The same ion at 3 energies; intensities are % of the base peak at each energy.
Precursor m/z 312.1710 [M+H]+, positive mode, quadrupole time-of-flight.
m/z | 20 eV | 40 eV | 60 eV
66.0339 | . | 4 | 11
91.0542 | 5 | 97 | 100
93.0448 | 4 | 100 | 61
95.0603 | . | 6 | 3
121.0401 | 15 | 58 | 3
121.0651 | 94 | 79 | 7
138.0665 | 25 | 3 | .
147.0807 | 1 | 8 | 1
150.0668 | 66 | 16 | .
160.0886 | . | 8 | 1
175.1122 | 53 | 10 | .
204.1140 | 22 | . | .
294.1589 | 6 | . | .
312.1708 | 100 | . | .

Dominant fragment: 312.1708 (C18H22N3O2+) at low energy, 91.0542 (C7H7+) at high energy.
MolecularFormula: C18H21N3O2. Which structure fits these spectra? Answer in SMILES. c1nc(C)cnc1C(=O)N1CCCC1Cc1ccccc1OC.
